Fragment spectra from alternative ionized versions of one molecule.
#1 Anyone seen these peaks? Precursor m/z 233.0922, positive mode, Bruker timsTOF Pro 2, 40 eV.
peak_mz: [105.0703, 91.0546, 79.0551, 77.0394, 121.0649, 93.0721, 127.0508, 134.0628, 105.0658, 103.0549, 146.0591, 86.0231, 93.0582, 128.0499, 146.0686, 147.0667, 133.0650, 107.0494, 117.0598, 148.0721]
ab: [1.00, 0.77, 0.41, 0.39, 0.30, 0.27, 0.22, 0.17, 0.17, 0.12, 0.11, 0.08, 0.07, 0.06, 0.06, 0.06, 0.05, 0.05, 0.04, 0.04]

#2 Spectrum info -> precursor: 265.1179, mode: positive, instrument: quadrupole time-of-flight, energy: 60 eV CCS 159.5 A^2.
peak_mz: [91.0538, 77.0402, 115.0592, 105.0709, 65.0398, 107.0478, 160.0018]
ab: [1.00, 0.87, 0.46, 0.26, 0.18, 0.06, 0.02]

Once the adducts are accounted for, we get 264.1111 from 233.0922 as [M+H-CH3OH]+; 264.1106 from 265.1179 as [M+H]+.
Neutral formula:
C13H16N2O4
Main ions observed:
from the [M+H-CH3OH]+ precursor, 121.0649 C8H9O+, 105.0703 C8H9+, 91.0546 C7H7+, 79.0551 C6H7+, 77.0394 C6H5+
In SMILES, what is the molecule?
COCc1nn(CCOc2ccccc2C)c(=O)o1
